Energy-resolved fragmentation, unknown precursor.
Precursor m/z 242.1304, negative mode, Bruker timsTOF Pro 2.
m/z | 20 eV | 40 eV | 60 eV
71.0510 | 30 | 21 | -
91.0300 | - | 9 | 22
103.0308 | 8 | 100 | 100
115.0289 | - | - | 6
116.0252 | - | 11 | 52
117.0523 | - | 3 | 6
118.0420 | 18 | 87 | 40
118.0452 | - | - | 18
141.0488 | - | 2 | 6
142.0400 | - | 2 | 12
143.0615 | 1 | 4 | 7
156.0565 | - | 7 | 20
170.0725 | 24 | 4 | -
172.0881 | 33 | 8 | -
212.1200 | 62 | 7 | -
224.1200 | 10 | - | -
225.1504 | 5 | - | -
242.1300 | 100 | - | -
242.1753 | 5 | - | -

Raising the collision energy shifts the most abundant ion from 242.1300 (C14H16N3O-) to 103.0308 (C6H3N2-).
- Adduct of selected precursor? [M-H]-
- Product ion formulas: 212.1200 C13H14N3-; 172.0881 C10H10N3-; 170.0725 C10H8N3-; 156.0565 C9H6N3-; 142.0400 C8H4N3-; 118.0420 C6H4N3-; 116.0252 C6H2N3-; 103.0308 C6H3N2-
- What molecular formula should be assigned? C14H17N3O
- Translate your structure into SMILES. N(c1ccc(C#N)nc1)C1C2CCOC2C1(C)C
